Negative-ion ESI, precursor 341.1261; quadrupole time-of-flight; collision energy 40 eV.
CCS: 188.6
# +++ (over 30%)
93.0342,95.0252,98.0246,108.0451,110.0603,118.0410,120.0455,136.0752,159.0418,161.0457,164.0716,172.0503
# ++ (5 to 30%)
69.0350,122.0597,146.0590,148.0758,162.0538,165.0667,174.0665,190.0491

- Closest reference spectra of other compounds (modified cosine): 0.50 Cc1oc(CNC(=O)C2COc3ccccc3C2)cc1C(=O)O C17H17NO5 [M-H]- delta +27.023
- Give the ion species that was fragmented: [M-H]-
- Monoisotopic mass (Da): 342.1328
- Which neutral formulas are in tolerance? C9H20ClFN8O3 (+0.8 ppm), C17H18N4O4 (+1.7 ppm), C18H14N8 (-2.2 ppm), C15H23FN4S2 (-4.2 ppm), C14H28ClFN2S2 (-9.6 ppm); 64 CHNOPSFCl formulas within 10 ppm
- Which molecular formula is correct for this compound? C17H18N4O4
- What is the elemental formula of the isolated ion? C17H17N4O4-
- Identify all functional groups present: amide, alcohol, pyridine, furan
- Elucidated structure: O=C(CCc1nc(-c2ccccn2)no1)NC(CCO)c1ccco1
